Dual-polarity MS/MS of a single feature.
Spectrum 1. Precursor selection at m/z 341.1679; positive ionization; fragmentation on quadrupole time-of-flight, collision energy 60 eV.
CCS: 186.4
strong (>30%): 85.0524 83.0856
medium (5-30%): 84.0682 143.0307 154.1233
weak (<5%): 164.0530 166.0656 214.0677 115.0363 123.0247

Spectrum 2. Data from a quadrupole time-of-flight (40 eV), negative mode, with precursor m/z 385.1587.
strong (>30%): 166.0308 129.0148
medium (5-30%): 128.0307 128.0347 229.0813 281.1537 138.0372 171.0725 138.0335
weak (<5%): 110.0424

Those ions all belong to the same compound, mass 340.1606 from 341.1679 as [M+H]+, 340.1605 from 385.1587 as [M+HCOO]-.
What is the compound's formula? C17H22F2N2O3. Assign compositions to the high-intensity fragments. from the [M+HCOO]- precursor, 166.0308 C8H5FNO2-, 128.0347 C5H6NO3-. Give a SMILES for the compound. O=C(COc1cc(F)ccc1F)NCCNC(=O)C1CCCCC1.
